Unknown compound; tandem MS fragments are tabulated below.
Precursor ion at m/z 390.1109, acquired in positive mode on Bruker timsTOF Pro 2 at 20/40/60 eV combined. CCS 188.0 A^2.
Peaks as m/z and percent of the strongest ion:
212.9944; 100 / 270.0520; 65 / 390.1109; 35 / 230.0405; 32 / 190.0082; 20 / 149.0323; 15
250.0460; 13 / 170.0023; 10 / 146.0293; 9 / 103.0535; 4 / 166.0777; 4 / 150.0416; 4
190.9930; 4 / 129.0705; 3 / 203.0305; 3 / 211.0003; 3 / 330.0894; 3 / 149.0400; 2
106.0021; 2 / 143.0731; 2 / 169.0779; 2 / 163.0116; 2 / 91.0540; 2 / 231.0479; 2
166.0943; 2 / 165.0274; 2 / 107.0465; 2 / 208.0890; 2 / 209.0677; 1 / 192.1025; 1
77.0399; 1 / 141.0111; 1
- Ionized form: [M+H]+
- Chemical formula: C16H18F3N3O3S
- Annotated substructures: sulfonamide, benzene ring, morpholine, pyrazole, trifluoromethyl
- Structure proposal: c1(C2COC(C)CN2S(=O)(=O)c2cn(C)nc2C(F)(F)F)ccccc1
